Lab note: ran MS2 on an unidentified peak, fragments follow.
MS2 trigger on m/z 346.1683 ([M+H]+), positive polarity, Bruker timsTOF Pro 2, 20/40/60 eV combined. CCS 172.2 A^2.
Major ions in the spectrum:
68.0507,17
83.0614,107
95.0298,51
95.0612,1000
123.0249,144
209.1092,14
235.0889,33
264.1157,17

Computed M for [M+H]+: 346.1683 - 1.0073 = 345.1610
Q: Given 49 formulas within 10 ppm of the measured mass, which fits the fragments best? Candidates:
C14H21F2N5O3 -0.6 ppm, 100%
C15H25FN3O3P -2.1 ppm, 100%
C17H20FN5O2 +2.7 ppm, 100%
C12H21ClFN9 +5.1 ppm, 100%
Fragment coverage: C17H20FN5O2 equals C14H21F2N5O3. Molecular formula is C17H20FN5O2 (+2.7 ppm, RDBE 10).
Annotated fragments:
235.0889 C12H12FN2O2+, loss of C5H9N3
123.0249 C7H4FO+, loss of C10H17N5O
95.0298 C6H4F+, loss of C11H17N5O2
83.0614 C4H7N2+, loss of C13H14FN3O2
Substructure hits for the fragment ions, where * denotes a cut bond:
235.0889 *C(=O)N1CCN(C(=O)c2cccc(F)c2)CC1
123.0249 *C(=O)c1cccc(F)c1
95.0298 *c1cccc(F)c1
83.0614 *c1cn[nH]c1C
Annotation: Cc1[nH]ncc1CNC(=O)N1CCN(C(=O)c2cccc(F)c2)CC1, C17H20FN5O2
